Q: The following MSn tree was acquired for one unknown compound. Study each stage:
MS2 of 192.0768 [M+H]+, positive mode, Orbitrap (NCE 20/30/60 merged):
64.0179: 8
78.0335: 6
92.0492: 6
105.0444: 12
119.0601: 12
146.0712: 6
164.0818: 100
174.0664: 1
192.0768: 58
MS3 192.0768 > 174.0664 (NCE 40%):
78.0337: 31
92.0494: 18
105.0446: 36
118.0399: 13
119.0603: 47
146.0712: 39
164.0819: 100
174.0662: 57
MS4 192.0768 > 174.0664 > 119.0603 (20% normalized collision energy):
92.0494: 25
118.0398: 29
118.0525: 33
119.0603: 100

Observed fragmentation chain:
C9H10N3O2+ -(H2O)-> C9H8N3O+ -(C2HNO)-> C7H7N2+
FORMULA	C9H9N3O2
SMILES	Cc1nn(C)c2nc(C(=O)O)ccc12
